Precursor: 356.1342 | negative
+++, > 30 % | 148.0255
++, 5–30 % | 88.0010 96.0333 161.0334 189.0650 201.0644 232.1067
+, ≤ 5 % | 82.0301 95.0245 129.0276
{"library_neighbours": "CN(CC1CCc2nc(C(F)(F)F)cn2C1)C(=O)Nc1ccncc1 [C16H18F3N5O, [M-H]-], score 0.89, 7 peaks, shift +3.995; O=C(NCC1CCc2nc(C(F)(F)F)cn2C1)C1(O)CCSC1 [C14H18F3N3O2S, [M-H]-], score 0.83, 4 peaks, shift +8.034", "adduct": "[M-H]-", "neutral_mass": "357.1413", "candidate_formulas": "C15H18F3N5O2 (+0.6 ppm), C17H27NO3S2 (-4.9 ppm), C12H19N7O6 (+5.0 ppm); 64 CHNOPSFCl formulas within 10 ppm", "formula": "C15H18F3N5O2", "fragments": "232.1067 C10H13F3N3-, 201.0644 C9H8F3N2-, 189.0650 C8H8F3N2-, 161.0334 C6H4F3N2-, 82.0301 C4H4NO-", "smiles": "Cc1conc1NC(=O)N(C)CC1CCc2nc(C(F)(F)F)cn2C1", "instrument": "Bruker timsTOF Pro 2", "collision_energy": "60 eV", "ccs": "184.3"}
